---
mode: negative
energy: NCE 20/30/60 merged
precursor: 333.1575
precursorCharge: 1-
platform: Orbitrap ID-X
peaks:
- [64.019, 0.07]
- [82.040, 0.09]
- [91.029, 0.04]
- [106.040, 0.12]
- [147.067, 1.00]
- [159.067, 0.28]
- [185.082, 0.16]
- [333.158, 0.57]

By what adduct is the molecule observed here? [M-H]-. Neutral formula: C17H18N8. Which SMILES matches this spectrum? Cc1cc(N2CCN(c3ncnc4cc[nH]c34)CC2)n2nccc2n1.
